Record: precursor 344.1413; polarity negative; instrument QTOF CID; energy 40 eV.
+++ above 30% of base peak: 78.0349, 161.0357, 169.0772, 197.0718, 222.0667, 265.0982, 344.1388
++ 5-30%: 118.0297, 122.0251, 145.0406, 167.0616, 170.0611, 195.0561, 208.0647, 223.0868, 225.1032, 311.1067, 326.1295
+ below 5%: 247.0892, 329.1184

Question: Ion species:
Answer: [M-H]-
Question: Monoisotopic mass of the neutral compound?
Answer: 345.1477
Question: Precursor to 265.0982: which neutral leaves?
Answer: C5H5N
Question: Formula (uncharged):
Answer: C21H19N3O2
Question: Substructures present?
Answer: amide; benzene ring; pyridine
Question: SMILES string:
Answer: CC(NC(=O)c1ccccc1NC(=O)c1ccncc1)c1ccccc1
